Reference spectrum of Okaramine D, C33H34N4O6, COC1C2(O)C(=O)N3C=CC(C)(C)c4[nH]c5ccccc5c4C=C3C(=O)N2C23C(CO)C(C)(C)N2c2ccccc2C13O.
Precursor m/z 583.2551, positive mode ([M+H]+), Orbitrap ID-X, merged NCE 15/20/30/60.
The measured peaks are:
158.0963	13	C11H12N+
170.0965	20	C12H12N+
186.0914	21	C12H12NO+
194.0964	12	C14H12N+
198.0912	11	C13H12NO+
206.0838	11	C14H10N2+
216.1021	31	C13H14NO2+
221.1074	20	C15H13N2+
349.1422	13
350.1499	100	C20H20N3O3+
479.1713	14	C28H23N4O4+
497.1810	13	C28H25N4O5+
525.2126	28	C30H29N4O5+
547.2332	14	C33H31N4O4+
565.2439	53	C33H33N4O5+
583.2541	33	C33H35N4O6+
